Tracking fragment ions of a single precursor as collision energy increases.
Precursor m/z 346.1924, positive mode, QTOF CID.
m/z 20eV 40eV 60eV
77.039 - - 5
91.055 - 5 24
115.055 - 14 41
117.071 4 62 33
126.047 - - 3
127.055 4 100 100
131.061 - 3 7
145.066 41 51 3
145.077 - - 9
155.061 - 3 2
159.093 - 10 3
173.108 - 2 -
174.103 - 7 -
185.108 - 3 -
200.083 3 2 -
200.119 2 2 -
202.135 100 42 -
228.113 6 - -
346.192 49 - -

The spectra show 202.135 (C12H16N3+) as the strongest signal at low energy, with 127.055 (C10H7+) taking its place at high energy.
1. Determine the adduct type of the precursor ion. [M+H]+
2. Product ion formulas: 202.135 C12H16N3+, 145.066 C10H9O+, 127.055 C10H7+, 117.071 C9H9+, 115.055 C9H7+, 91.055 C7H7+
3. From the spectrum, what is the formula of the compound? C22H23N3O
4. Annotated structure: N#Cc1ccccc1N1CCCN(C(=O)C2CC2c2ccccc2)CC1
